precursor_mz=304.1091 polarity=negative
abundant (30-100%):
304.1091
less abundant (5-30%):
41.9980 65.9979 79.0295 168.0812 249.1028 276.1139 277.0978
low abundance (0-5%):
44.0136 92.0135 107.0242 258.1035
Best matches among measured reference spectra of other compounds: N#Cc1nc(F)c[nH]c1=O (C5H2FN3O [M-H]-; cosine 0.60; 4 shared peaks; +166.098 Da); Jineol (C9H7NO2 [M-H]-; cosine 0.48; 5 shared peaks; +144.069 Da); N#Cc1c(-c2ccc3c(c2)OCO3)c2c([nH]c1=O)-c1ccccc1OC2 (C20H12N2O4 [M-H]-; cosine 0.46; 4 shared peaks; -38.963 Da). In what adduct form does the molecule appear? [M-H]-. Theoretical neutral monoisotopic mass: 305.1164. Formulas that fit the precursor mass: C18H15N3O2 (-0.2 ppm), C13H16ClN7 (+2.6 ppm), C13H15F4N3O (+4.1 ppm), C11H12FN9O (+4.9 ppm); 20 CHNOPSFCl formulas within 5 ppm. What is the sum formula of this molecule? C18H15N3O2. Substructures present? amide; benzene ring; pyridine; furan. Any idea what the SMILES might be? O=C(NN=Cc1ccoc1)c1cc(C2CC2)nc2ccccc12. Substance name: 2-cyclopropyl-N'-(3-furylmethylene)quinoline-4-carbohydrazide. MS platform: Orbitrap ID-X. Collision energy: NCE 20%.
